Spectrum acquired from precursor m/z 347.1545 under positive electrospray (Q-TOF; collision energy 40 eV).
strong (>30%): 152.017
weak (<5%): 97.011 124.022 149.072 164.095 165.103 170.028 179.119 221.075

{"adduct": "[M+H]+", "neutral_mass": "346.1463", "formula": "C17H22N4O2S", "precursor_ion": "C17H23N4O2S+", "smiles": "COc1c(C2CCCN2C(=O)c2csc(C3CC3)n2)c(C)nn1C"}
